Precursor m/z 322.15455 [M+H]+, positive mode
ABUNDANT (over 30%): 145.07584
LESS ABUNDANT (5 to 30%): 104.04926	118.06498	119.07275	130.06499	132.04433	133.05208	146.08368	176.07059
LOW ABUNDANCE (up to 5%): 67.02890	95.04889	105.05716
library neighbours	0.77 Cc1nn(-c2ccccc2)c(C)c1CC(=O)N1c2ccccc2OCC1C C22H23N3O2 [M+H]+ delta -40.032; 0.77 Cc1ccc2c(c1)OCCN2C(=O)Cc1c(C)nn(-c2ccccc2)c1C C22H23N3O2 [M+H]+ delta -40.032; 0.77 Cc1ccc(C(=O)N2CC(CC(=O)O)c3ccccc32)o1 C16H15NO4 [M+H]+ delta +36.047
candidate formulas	C16H23ClF3N (+0.5 ppm), C11H23N5O4S (+0.6 ppm), C14H20ClN7 (+1.3 ppm), C19H19N3O2 (-1.4 ppm), C13H25Cl2N5 (-4.4 ppm); 18 CHNOPSFCl formulas within 5 ppm
formula	C19H19N3O2
rdbe	12
smiles	COc1ccc(C(C#N)N2CCC(c3ccccc3)=N2)cc1OC
instrument	Orbitrap ID-X
collision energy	NCE 60
